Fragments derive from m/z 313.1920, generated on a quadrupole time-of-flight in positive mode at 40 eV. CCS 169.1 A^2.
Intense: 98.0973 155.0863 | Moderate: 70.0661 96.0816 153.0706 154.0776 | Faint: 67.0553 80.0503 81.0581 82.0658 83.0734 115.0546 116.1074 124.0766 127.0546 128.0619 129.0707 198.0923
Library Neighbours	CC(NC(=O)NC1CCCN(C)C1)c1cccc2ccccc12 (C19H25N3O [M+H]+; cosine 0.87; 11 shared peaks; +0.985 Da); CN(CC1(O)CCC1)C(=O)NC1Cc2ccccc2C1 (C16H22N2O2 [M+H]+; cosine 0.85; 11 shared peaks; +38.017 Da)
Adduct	[M+H]+
Formula	C19H24N2O2
Smiles	CN(CC1(CO)CC1)C(=O)NCCc1cccc2ccccc12
